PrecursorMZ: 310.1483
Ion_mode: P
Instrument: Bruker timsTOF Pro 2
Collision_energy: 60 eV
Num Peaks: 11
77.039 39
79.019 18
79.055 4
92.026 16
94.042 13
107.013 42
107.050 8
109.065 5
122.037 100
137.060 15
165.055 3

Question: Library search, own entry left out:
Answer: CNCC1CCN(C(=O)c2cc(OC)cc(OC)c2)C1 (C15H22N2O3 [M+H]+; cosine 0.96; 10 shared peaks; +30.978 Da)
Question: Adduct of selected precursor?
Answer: [M+H]+
Question: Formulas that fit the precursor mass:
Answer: C16H21ClFN3 (+0.7 ppm), C16H23NO3S (+3.7 ppm), C14H20FN5S (-4.3 ppm), C14H25F2NS2 (+4.4 ppm), C11H24ClN5OS (+6.5 ppm); 24 CHNOPSFCl formulas within 10 ppm
Question: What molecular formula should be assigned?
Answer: C16H23NO3S
Question: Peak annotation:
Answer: 122.037 C7H6O2+; 79.019 C5H3O+; 77.039 C6H5+
Question: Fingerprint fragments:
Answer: 77.039 = phenyl
Question: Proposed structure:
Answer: COc1cc(OC)cc(C(=O)N2CCSC(C)(C)CC2)c1
